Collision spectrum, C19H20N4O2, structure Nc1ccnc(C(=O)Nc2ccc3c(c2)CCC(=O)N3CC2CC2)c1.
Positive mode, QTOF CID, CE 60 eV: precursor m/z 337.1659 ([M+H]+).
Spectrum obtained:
66.034 | 68 C4H4N+; 91.055 | 62 C7H7+; 93.045 | 999 C5H5N2+; 117.058 | 67 C8H7N+; 118.065 | 103 C8H8N+; 130.065 | 90 C9H8N+; 131.073 | 52 C9H9N+; 265.109 | 130 C15H13N4O+
